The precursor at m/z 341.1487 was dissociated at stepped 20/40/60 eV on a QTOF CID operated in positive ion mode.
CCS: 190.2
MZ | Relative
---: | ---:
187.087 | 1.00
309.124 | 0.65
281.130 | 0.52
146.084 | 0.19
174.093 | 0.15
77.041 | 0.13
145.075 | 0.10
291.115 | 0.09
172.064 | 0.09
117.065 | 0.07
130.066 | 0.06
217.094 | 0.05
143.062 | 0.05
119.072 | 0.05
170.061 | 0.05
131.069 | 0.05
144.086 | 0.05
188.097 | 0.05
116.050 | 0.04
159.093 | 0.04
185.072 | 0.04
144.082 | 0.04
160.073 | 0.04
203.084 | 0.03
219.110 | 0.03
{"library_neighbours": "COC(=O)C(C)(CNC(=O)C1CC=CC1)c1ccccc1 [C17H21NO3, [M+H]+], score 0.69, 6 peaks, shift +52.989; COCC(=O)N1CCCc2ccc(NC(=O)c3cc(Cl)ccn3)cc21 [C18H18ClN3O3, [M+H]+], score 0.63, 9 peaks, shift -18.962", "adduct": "[M+H]+", "formula": "C19H20N2O4", "precursor_ion": "C19H21N2O4+", "fragments": "309.124 C18H17N2O3+, 291.115 C18H15N2O2+, 281.130 C17H17N2O2+, 187.087 C11H11N2O+, 174.093 C11H12NO+, 172.064 C10H8N2O+, 146.084 C9H10N2+, 77.041 C6H5+", "rdbe": "11", "smiles": "C1CC(=O)N(COC)c2ccc(NC(=O)COc3ccccc3)cc21"}
